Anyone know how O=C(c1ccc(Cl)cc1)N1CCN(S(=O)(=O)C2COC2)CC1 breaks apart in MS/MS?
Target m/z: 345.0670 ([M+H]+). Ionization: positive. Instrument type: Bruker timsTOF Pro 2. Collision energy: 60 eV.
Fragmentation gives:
[74.0158 38; 75.0233 120; 110.9999 999; 129.0098 21; 138.9952 470]
Ion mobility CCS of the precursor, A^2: 258.3
